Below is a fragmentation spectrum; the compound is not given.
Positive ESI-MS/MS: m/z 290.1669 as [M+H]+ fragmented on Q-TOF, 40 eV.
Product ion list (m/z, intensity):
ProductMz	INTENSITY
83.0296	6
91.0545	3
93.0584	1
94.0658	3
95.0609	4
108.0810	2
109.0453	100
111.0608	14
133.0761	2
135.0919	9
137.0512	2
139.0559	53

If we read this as [M+H]+, the neutral should be 290.1669 - 1.0073 = 289.1596 Da.
Mass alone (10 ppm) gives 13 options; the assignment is C16H20FN3O, error +2.0 ppm, RDBE 8.
Can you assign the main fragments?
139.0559 C8H8FO+, loss of C8H13N3
135.0919 C8H11N2+, loss of C8H10FNO
111.0608 C7H8F+, loss of C9H13N3O
109.0453 C7H6F+, loss of C9H15N3O; fluorobenzyl
95.0609 C5H7N2+, loss of C11H14FNO
83.0296 C5H4F+, loss of C11H17N3O
Explained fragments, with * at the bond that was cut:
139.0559 *Cc1cc(F)ccc1OC
135.0919 *CCCC(*)c1cnn(C)c1
111.0608 *Cc1cc(F)ccc1*
109.0453 *Cc1cc(F)ccc1*
Compound: COc1ccc(F)cc1CN1CCCC1c1cnn(C)c1; Formula: C16H20FN3O
